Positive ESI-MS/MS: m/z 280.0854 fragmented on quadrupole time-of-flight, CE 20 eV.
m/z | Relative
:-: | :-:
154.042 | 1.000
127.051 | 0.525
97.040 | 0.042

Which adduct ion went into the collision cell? [M+H-H2O]+
Formulas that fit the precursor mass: C13H16ClN3O3 (+2.3 ppm), C11H18ClF2N3S (+3.0 ppm), C11H12FN5O4 (+4.6 ppm); 37 CHNOPSFCl formulas within 10 ppm
What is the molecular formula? C13H16ClN3O3
What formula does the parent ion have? C13H15ClN3O2+
Write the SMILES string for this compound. COCCc1noc(CNc2cc(CO)ccc2Cl)n1
